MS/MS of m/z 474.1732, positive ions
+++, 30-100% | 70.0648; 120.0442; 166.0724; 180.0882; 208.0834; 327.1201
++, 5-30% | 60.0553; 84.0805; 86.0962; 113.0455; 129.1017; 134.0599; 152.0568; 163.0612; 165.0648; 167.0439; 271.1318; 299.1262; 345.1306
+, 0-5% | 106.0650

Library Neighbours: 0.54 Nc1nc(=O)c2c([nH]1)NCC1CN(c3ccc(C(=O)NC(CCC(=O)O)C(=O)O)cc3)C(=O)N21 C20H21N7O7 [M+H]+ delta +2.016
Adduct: [M+H]+
Formula: C20H23N7O7
Class: Organoheterocyclic compounds > Pteridines and derivatives > Pterins and derivatives
Np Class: Alkaloids > Pseudoalkaloids
Smiles: Nc1nc(=O)c2c([nH]1)NCC(CNc1ccc(C(=O)NC(CCC(=O)O)C(=O)O)cc1)N2C=O
Name: Calcium levofolinate
Reported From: Homo sapiens
Instrument: Orbitrap ID-X
Collision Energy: merged NCE 15/20/60
